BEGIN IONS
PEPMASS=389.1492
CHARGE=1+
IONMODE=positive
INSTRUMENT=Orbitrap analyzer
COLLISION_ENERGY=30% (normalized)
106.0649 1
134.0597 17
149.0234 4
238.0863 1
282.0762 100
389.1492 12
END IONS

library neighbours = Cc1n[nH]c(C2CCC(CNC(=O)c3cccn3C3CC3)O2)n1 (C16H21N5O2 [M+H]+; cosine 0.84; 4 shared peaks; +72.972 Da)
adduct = [M+H]+
neutral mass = 388.1423
candidate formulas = C23H20N2O4 (-1.0 ppm), C9H22F5N6O3P (+2.1 ppm), C16H25FN4O2S2 (+4.2 ppm); 63 CHNOPSFCl formulas within 5 ppm
formula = C23H20N2O4
fragments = 282.0762 C16H12NO4+, 149.0234 C8H5O3+, 134.0597 C8H8NO+
smiles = Cc1ccc(C(=O)N(C)c2ccccc2)cc1NC(=O)c1ccc2c(c1)OCO2
